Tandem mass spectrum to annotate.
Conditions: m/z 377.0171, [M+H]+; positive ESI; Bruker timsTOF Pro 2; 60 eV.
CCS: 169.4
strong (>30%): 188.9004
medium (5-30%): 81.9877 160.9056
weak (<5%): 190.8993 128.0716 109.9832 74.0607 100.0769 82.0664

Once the [M+H]+ adduct is accounted for, M = 377.0171 - 1.0073 = 376.0098 Da.
Elemental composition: C13H17BrN2O4S, +1.6 ppm, RDBE 6.
Interpreting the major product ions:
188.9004 C5H2BrOS+, loss of C8H16N2O3
160.9056 C4H2BrS+, loss of C9H16N2O4
81.9877 C4H2S+, loss of C9H16BrN2O4
Which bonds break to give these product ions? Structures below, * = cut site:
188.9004 *C(=O)c1sccc1Br
160.9056 *c1sccc1Br
81.9877 *c1ccsc1*
Note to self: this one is CN(CC(=O)O)CC1CN(C(=O)c2sccc2Br)CCO1, C13H17BrN2O4S.
